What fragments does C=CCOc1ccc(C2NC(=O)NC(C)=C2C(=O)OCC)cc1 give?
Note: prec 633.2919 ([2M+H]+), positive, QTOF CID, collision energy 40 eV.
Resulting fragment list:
strong (>30%): 317.150 274.144 228.103
medium (5-30%): 300.124 271.109 257.118 200.108 191.107 188.072 187.077 183.078 162.092
